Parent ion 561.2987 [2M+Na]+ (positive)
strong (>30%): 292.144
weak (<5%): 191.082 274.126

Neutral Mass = 269.1540
Formula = C13H20FN3O2
Smiles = C1C(F)CC(CO)N1C(=O)c1cc(C(C)(C)C)n[nH]1
Instrument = Bruker timsTOF Pro 2
Collision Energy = 60 eV
Ccs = 229.4
